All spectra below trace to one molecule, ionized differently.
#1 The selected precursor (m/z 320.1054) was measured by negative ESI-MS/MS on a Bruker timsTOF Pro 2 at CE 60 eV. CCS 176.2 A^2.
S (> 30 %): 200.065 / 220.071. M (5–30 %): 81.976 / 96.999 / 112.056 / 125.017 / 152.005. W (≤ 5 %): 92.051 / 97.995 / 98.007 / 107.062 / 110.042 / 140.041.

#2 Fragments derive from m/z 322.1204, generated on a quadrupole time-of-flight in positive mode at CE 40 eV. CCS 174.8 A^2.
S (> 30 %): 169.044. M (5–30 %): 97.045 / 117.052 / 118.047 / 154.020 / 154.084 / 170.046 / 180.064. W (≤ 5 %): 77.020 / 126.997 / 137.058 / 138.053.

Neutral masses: 321.1127 from 320.1054 as [M-H]-; 321.1131 from 322.1204 as [M+H]+.
Assigned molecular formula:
C13H18F3N3OS
Annotate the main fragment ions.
from the [M+H]+ precursor, 180.064 C7H9F3NO+; 169.044 C7H9N2OS+; 154.084 C6H11F3N+; 117.052 C6H7F2+; 97.045 C6H6F+
Resolved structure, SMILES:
s1c(C(C)C)cnc1NC(=O)N1CCC(C(F)(F)F)CC1
Compound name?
N-[5-(propan-2-yl)-1,3-thiazol-2-yl]-4-(trifluoromethyl)piperidine-1-carboxamide
